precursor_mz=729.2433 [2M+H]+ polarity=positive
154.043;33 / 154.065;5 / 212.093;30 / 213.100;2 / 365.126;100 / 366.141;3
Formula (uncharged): C18H21ClN2O4
Note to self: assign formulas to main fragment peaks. 365.126 C18H22ClN2O4+; 212.093 C10H14NO4+; 154.065 C11H8N+; 154.043 C8H9ClN+
Connectivity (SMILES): CN1C(=O)CC(C(=O)N2CCCC(C(=O)O)C2)C1c1cccc(Cl)c1
Which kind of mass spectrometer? Bruker timsTOF Pro 2
Collision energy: 40 eV
Collision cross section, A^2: 262.7
